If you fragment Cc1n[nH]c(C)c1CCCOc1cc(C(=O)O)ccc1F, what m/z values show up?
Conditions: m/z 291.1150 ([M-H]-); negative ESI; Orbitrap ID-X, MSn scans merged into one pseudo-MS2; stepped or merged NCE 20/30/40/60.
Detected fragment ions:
S (> 30 %): 111.025
M (5–30 %): 41.003; 65.003; 91.019; 291.114
